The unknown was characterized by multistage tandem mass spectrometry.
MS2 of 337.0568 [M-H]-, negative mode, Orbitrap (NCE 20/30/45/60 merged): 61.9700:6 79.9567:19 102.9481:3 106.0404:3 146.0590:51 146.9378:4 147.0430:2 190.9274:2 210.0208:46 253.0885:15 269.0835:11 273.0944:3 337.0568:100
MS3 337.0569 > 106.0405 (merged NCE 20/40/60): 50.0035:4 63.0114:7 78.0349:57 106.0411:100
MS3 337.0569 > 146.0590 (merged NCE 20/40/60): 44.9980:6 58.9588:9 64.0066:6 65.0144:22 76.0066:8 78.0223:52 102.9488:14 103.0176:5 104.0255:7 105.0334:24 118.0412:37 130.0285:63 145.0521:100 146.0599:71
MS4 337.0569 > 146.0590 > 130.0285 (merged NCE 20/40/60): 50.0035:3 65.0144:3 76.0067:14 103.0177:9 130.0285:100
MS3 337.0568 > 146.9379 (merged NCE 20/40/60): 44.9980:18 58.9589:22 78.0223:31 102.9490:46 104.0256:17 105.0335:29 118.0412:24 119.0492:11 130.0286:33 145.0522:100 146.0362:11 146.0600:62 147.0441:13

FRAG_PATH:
C14H11F2N4O2S- -(C7H5F2O2S)-> C7H6N4- -(CH4)-> C6H2N4-
- Which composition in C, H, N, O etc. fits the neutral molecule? C14H12F2N4O2S
- Give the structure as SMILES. Cc1cc2ncc(NS(=O)(=O)Cc3cc(F)ccc3F)cn2n1
